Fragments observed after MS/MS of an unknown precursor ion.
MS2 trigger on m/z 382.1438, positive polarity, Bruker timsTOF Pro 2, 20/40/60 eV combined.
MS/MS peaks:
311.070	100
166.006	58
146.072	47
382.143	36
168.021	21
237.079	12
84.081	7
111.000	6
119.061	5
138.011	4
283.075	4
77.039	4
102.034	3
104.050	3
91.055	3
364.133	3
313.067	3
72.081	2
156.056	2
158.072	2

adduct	[M+H]+
formula	C20H20ClN5O
name	4-chloro-N-[(1-phenyl-1H-1,2,4-triazol-5-yl)methyl]-2-(pyrrolidine-1-carbonyl)aniline
smiles	c1ccc(-n2ncnc2CNc2ccc(Cl)cc2C(=O)N2CCCC2)cc1
